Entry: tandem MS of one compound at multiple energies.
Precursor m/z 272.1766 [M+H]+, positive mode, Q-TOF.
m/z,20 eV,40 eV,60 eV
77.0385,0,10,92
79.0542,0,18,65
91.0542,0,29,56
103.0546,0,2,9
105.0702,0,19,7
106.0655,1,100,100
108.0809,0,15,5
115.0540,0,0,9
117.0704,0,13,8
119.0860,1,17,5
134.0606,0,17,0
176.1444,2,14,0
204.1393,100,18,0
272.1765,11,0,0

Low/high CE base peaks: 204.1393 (C13H18NO+) / 106.0655 (C7H8N+).
1. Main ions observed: 204.1393 C13H18NO+; 176.1444 C12H18N+; 134.0606 C8H8NO+; 108.0809 C7H10N+; 106.0655 C7H8N+; 91.0542 C7H7+; 79.0542 C6H7+; 77.0385 C6H5+
2. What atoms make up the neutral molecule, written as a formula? C16H21N3O
3. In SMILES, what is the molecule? CCC(CC)C(=O)Nc1cccc(Cn2cccn2)c1
